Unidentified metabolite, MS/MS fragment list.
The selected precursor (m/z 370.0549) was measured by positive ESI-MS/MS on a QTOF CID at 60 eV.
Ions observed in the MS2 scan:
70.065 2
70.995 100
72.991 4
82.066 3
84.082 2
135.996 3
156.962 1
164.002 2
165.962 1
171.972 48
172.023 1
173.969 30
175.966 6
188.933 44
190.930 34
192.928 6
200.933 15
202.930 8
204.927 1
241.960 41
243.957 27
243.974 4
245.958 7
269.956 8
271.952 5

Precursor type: [M+H]+
Determine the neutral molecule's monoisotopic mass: 369.0469
Q: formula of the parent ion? C16H18Cl2N3OS+
Assign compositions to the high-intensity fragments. 269.956 C11H6Cl2NOS+, 243.974 C10H8Cl2NS+, 241.960 C10H6Cl2NS+
m/z 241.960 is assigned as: C10H6Cl2NS+
Loss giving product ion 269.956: C5H12N2
Chemical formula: C16H17Cl2N3OS
What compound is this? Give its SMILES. Cc1nc(-c2cc(Cl)ccc2Cl)sc1C(=O)N1CCC(CN)C1
Compound: 1-{1-[2-(2,5-dichlorophenyl)-4-methyl-1,3-thiazole-5-carbonyl]pyrrolidin-3-yl}methanamine
